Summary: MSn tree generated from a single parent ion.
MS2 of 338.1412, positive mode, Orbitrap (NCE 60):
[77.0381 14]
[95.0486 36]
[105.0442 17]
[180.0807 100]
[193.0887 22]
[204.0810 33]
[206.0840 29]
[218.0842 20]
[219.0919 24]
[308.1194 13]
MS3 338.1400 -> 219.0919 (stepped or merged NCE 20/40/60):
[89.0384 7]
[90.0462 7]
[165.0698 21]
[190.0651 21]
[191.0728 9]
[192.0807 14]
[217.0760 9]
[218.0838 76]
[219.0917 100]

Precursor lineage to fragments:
C21H16N5+ -(C6H5N3)-> C15H11N2+
Ionization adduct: [M+H]+. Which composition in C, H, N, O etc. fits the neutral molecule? C21H15N5. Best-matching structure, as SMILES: c1ccc(-c2nn(-c3ccccc3)cc2-n2nnc3ccccc32)cc1.
